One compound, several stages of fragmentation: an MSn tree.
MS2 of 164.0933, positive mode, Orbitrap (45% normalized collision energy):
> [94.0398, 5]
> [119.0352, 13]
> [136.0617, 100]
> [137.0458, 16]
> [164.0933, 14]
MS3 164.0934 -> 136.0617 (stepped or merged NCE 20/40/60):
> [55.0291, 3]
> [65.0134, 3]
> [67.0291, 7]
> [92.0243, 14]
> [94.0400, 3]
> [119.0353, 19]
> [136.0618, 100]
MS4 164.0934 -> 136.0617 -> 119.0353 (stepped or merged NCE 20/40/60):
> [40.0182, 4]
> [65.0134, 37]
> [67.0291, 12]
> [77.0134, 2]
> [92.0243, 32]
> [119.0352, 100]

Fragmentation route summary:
C7H10N5+ -(C2H4)-> C5H6N5+ -(H3N)-> C5H3N4+
1. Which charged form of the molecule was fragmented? [M+H]+
2. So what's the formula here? C7H9N5
3. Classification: Purines and purine derivatives
4. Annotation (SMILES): CCn1cnc2c(N)ncnc21
5. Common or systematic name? 9-Ethyladenine
